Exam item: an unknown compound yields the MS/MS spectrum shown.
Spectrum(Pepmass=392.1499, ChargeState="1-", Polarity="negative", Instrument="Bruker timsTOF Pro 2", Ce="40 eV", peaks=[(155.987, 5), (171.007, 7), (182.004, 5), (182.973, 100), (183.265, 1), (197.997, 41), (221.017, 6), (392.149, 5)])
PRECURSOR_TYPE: [M-H]-. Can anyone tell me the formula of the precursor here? C18H23ClN5O3-. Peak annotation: 197.997 C8H5ClNO3-. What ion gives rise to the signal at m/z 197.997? C8H5ClNO3-. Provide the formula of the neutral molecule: C18H24ClN5O3. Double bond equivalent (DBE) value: 9. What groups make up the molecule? amide; methoxy; tertiary amine; benzene ring; piperazine; pyrazole; aryl chloride. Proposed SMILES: COc1cc(NC(=O)CN2CCN(c3cnn(C)c3)CC2)c(OC)cc1Cl.
